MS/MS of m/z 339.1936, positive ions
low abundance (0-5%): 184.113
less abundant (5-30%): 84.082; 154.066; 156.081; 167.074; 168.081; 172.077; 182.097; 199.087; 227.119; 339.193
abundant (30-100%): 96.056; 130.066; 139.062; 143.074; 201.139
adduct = [M+H]+
formula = C18H22N6O
smiles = Cn1cnc(CNC(=O)N2CCC(c3c[nH]c4ccccc34)CC2)n1
instrument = Bruker timsTOF Pro 2
collision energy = 20/40/60 eV combined
ccs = 188.4
